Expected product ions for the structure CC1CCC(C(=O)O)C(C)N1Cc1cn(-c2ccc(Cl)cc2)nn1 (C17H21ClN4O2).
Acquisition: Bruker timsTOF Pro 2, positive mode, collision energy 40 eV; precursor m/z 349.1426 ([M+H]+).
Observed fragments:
101.0391: 63, 102.0469: 32, 112.1126: 66 C7H14N+, 128.0503: 342, 131.0736: 22
140.1079: 96 C8H14NO+, 158.1184: 62 C8H16NO2+, 164.0270: 999, 170.1186: 482 C9H16NO2+, 207.0689: 41
CCS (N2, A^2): 185.5
